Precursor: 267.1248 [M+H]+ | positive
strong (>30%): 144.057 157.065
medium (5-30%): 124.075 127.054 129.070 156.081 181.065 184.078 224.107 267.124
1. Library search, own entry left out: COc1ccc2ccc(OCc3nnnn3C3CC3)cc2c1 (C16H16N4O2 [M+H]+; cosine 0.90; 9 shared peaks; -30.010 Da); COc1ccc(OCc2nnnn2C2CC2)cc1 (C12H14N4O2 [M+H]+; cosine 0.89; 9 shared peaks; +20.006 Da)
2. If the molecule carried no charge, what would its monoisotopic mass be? 266.1168
3. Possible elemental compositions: C15H14N4O (+2.9 ppm), C13H19N2O2P (-3.3 ppm), C11H22O5S (-4.8 ppm); 19 CHNOPSFCl formulas within 10 ppm
4. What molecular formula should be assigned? C15H14N4O
5. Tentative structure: n1nc(COc2ccc3ccccc3c2)n(C2CC2)n1
6. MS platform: Bruker timsTOF Pro 2
7. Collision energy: 20 eV
8. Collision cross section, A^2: 164.9
